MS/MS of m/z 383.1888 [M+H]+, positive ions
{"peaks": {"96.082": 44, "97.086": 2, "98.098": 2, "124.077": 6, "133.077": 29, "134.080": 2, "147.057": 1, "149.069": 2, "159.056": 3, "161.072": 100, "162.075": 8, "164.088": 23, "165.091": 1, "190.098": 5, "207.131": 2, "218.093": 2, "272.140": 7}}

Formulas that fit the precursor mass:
C21H23FN4O2 (+2.7 ppm), C26H23FN2 (-7.9 ppm), C11H27FN10S2 (-7.9 ppm); 75 CHNOPSFCl formulas within 10 ppm
What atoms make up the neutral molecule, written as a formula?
C21H23FN4O2
Write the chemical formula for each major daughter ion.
272.140 C15H18N3O2+; 164.088 C10H11FN+; 96.082 C6H10N+
What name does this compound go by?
4-(2-{4-[(4-fluorophenyl)amino]piperidin-1-yl}acetyl)-1,2,3,4-tetrahydroquinoxalin-2-one
SMILES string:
O=C1CN(C(=O)CN2CCC(Nc3ccc(F)cc3)CC2)c2ccccc2N1
Which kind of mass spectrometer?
Bruker timsTOF Pro 2
Energy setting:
40 eV
CCS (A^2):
197.2
